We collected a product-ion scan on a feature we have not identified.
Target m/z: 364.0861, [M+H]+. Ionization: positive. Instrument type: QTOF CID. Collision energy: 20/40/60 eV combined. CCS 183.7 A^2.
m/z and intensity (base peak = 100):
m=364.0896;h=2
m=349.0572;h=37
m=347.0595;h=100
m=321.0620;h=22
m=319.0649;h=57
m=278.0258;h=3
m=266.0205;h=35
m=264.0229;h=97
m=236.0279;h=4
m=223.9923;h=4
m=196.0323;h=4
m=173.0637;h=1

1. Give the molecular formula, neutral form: C17H15ClFN3O3
2. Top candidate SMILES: NC(=O)C1(NC(=O)c2cn(C3CC3)c3cc(Cl)c(F)cc3c2=O)CC1
